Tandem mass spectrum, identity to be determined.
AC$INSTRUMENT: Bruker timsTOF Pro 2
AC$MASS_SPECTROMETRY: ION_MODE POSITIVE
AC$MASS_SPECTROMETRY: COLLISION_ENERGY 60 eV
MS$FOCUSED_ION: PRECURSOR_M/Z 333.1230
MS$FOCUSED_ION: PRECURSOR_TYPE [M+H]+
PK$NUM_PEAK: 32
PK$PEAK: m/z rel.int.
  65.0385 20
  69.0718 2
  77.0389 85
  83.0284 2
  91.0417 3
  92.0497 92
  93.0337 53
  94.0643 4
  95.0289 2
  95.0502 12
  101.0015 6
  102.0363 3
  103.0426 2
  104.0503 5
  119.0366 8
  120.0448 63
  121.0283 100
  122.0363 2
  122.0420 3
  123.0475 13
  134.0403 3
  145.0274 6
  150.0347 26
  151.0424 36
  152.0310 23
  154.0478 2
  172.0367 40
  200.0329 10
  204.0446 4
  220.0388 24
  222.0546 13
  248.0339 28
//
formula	C15H16F4N2O2
smiles	O=C(NC1CCCC1)c1ccc(NC(=O)C(F)C(F)(F)F)cc1
